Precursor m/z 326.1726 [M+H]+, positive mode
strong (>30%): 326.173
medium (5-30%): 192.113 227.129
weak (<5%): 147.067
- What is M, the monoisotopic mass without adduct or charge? 325.1651
- Molecular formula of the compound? C16H19N7O
- What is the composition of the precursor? C16H20N7O+
- Equivalents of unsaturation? 11
- Proposed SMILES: Cn1c(C2C(C3CC3)CCN2c2ncnn3cccc23)n[nH]c1=O
- Instrument: Orbitrap ID-X
- Collision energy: NCE 20%
